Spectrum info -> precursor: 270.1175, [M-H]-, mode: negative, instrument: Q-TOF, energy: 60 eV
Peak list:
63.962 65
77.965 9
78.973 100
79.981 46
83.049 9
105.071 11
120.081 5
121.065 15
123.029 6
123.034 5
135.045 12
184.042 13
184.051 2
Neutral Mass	271.1242
Formula	C13H21NO3S
Smiles	CCC(CCO)NS(=O)(=O)c1cc(C)ccc1C
